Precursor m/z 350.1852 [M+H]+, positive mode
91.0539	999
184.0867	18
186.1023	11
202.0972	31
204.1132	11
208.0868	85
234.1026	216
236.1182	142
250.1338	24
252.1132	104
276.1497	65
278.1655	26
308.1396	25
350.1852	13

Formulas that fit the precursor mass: C16H24ClN7 (-0.7 ppm), C13H27N5O4S (-1.3 ppm), C10H25F2N5O6 (+1.8 ppm), C21H23N3O2 (-3.2 ppm); 19 CHNOPSFCl formulas within 5 ppm. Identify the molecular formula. C21H23N3O2. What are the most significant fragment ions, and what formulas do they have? 252.1132 C15H14N3O+, 236.1182 C15H14N3+, 234.1026 C15H12N3+, 208.0868 C13H10N3+, 91.0539 C7H7+. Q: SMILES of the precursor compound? CCOC(=O)c1nc(N(Cc2ccccc2)C(C)C)c2ccccc2n1. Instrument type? Orbitrap ID-X. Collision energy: NCE 45.
